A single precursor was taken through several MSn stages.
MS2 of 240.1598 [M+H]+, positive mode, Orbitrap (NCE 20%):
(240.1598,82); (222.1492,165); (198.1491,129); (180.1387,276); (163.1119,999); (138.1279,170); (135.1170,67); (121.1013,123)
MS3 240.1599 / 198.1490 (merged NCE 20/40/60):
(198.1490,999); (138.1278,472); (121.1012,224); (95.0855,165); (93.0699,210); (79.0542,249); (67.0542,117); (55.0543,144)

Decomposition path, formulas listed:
C13H22NO3+, minus C2H2O gives C11H20NO2+
formula	C13H21NO3
class	Organic acids and derivatives > Carboxylic acids and derivatives > Amino acids, peptides, and analogues
name	(5E,7E)-3-acetamidoundeca-5,7-dienoic acid
smiles	CCCC=CC=CCC(CC(=O)O)NC(C)=O
